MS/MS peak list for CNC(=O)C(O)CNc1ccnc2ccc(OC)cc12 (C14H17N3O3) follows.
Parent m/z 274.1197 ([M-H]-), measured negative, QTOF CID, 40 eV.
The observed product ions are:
m/z|INTENSITY|annotation
171.056|100|C10H7N2O-
158.049|52|C9H6N2O-
169.041|35|C10H5N2O-
183.056|32|C11H7N2O-
182.048|27|C11H6N2O-
200.059|25|C11H8N2O2-
172.064|22|C10H8N2O-
158.061|21|C10H8NO-
143.038|17|C9H5NO-
199.051|17|C11H7N2O2-
144.045|14|C9H6NO-
173.072|5|C10H9N2O-
128.050|5|C9H6N-
143.061|5|C9H7N2-
198.043|5|
215.083|5|C12H11N2O2-
197.072|4|C12H9N2O-
86.024|2|C3H4NO2-
Ion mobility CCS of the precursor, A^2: 162.2
